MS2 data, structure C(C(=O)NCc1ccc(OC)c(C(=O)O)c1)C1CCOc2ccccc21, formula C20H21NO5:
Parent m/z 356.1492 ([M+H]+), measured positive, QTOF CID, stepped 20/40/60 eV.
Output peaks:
strong (>30%): 133.0291 [C8H5O2+] 165.0553 [C9H9O3+] 338.1389 [C20H20NO4+]
medium (5-30%): 77.0392 [C6H5+] 105.0339 [C7H5O+] 131.0496 [C9H7O+] 133.0650 [C9H9O+]
weak (<5%): 135.0442 [C8H7O2+] 164.0714 [C9H10NO2+]
Ion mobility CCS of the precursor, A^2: 178.8
